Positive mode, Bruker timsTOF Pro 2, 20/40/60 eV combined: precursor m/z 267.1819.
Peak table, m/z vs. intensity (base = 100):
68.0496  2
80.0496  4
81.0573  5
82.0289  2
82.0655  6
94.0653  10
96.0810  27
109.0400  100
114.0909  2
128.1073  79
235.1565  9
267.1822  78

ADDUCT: [M+H]+
NEUTRAL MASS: 266.1743
FORMULA: C13H22N4O2
NEUTRAL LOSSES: CH4O (methanol) to 235.1565
SMILES: COC1CC(CN(C)C(=O)c2cnn(C)c2)N(C)C1
